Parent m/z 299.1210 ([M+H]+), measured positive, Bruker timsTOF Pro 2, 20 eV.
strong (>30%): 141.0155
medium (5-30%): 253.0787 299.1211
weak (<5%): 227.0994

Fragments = 253.0787 C12H11F2N2O2+, 141.0155 C7H3F2O+
Formula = C14H16F2N2O3
Smiles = CCOC(=O)N1CCN(C(=O)c2ccc(F)cc2F)CC1
